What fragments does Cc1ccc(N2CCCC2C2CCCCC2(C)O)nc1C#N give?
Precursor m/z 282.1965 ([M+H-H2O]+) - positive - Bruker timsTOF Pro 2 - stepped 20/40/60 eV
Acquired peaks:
# large
186.103
# medium
117.045, 146.072, 282.197
# small
77.039, 79.054, 90.034, 144.056, 158.072, 171.079, 172.086, 184.087
CCS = 164.2
